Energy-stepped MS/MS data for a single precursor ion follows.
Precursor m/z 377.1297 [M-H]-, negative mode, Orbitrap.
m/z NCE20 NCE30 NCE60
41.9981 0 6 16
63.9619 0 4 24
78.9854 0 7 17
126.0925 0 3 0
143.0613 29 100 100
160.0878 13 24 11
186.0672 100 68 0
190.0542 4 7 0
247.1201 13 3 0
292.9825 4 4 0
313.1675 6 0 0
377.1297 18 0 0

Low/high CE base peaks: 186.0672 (C10H8N3O-) / 143.0613 (C9H7N2-).
Question: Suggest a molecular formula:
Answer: C17H22N4O4S
Question: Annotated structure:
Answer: C1N(C(=O)NC(C)c2nc3ccccc3[nH]2)CCOC12CCS(=O)(=O)C2
